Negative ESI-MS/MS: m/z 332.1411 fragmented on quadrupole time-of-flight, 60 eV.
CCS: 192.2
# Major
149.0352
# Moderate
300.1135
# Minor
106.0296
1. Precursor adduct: [M-H]-
2. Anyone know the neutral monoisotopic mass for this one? 333.1477
3. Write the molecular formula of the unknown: C20H19N3O2
4. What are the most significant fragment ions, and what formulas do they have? 300.1135 C19H14N3O-; 149.0352 C7H5N2O2-; 106.0296 C6H4NO-
5. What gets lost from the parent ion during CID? CH4O (methanol) to 300.1135
6. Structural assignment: c1(-c2cncc(C(=O)Nc3nc(C)ccc3OC)c2)ccc(C)cc1
